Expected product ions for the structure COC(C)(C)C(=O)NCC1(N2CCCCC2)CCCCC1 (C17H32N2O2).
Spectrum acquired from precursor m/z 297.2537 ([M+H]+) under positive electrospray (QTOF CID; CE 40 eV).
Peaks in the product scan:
# BIG PEAKS (above 30% of base peak)
73.065 [C4H9O+] / 86.096 [C5H12N+] / 95.086 [C7H11+] / 152.144 [C10H18N+]
# MID-SIZE PEAKS (5-30%)
67.054 [C5H7+] / 86.060 [C4H8NO+] / 112.112 [C7H14N+] / 118.086 [C5H12NO2+] / 180.140 [C11H18NO+] / 212.165 [C12H22NO2+]
# SMALL PEAKS (below 5%)
69.033 [C4H5O+] / 69.070 [C5H9+] / 93.070 [C7H9+] / 98.060 [C5H8NO+] / 110.097 [C7H12N+] / 162.128 [C11H16N+]
